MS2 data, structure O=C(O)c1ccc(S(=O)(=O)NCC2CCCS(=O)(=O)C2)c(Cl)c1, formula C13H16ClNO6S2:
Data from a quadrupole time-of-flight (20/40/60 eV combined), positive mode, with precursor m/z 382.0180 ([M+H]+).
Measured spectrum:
{"mass": [121.066, 364.007, 77.040, 172.079, 159.080, 76.031, 78.048, 79.054, 197.078],
 "int": [1000, 309, 186, 144, 102, 70, 62, 49, 37],
 "annotation": ["", "C13H15ClNO5S2+", "C6H5+", "", "", "C6H4+", "", "C6H7+", ""]}
CCS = 193.1
